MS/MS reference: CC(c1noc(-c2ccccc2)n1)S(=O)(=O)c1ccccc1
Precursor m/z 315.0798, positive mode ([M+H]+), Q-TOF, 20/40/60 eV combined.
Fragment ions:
abundant: [77.0395; 105.0342; 125.0064; 173.0718; 315.0802]
less abundant: [97.0116; 104.0502; 143.0168]
low abundance: [79.0553]
